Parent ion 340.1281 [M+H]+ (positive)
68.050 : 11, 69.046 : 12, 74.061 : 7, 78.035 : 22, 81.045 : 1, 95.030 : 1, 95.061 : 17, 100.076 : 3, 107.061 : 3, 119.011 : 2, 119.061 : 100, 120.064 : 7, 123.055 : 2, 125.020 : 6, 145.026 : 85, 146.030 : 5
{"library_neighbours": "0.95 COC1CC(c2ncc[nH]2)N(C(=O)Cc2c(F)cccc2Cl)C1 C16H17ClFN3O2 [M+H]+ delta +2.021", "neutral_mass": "339.1195", "formula": "C16H16F3N3O2", "fragments": "145.026 C7H4F3+, 119.061 C7H7N2+, 69.046 C3H5N2+", "smiles": "COC1CC(c2ncc[nH]2)N(C(=O)Cc2cc(F)c(F)cc2F)C1", "name": "1-[(2S,4R)-2-(1H-imidazol-2-yl)-4-methoxypyrrolidin-1-yl]-2-(2,4,5-trifluorophenyl)ethan-1-one", "instrument": "Bruker timsTOF Pro 2", "collision_energy": "60 eV", "ccs": "174.6"}
